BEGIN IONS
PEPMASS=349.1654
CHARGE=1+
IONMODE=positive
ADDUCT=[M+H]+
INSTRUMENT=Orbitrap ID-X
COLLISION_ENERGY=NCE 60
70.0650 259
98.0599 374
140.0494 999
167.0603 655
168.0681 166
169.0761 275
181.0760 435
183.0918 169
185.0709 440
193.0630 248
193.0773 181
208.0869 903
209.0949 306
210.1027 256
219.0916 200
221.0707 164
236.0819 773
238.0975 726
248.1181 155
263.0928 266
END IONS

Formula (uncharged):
C20H20N4O2
Best-matching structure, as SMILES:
Cc1nn(-c2ccccc2)c2ncc(C(=O)N3CCOCC34CC4)cc12
